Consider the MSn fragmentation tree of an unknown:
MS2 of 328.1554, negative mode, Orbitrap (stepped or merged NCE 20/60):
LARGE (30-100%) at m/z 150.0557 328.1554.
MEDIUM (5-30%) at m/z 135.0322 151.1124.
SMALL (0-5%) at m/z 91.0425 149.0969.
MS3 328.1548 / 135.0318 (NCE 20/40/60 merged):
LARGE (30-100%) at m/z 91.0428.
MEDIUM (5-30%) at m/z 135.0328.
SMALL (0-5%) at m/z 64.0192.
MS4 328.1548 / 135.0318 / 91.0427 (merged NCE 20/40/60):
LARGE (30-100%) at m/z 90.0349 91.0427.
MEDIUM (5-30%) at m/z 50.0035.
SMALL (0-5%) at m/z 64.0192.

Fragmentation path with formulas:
C19H22NO4-, minus C12H17O2 gives C7H5NO2-, minus CO2 gives C6H5N-
In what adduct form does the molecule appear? [M-H]-. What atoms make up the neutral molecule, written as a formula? C19H23NO4. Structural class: Benzene and substituted derivatives. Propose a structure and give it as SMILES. COC(=O)c1ccc(NC(=O)C23CCC(C)(C(=O)C2)C3(C)C)cc1. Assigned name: methyl 4-{[(4,7,7-trimethyl-3-oxobicyclo[2.2.1]hept-1-yl)carbonyl]amino}benzoate.
